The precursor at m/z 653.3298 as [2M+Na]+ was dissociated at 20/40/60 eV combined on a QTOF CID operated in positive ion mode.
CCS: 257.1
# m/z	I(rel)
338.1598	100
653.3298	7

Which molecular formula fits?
C16H21N5O2
